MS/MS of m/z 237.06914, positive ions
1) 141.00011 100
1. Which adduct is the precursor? [M+H]+
2. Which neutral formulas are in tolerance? C11H12N2O2S (-0.4 ppm), C10H14ClFO3 (+1.3 ppm), C9H14FO4P (+2.1 ppm), C19H8 (-3.1 ppm); 9 CHNOPSFCl formulas within 5 ppm
3. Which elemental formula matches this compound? C11H12N2O2S
4. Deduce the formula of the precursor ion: C11H13N2O2S+
5. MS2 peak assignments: 141.00011 C6H5O2S+
6. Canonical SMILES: Cc1cc(C)n(Cc2csc(C(=O)O)c2)n1
7. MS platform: Orbitrap ID-X
8. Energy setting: NCE 30%
